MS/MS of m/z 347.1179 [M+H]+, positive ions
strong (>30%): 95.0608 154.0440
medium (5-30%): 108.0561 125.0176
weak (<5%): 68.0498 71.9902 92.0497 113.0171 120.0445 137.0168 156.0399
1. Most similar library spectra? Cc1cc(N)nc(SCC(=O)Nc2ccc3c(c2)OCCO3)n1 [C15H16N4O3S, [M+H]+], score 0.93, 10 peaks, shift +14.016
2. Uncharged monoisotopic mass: 346.1100
3. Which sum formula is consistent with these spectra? C16H18N4O3S
4. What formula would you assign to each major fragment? 154.0440 C6H8N3S+, 125.0176 C5H5N2S+, 108.0561 C5H6N3+, 95.0608 C5H7N2+, 92.0497 C6H6N+, 71.9902 C2H2NS+
5. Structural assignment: Cc1cc(N)nc(SCC(=O)Nc2ccc3c(c2)OCCCO3)n1
6. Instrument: Bruker timsTOF Pro 2
7. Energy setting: 60 eV
8. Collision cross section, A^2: 184.9
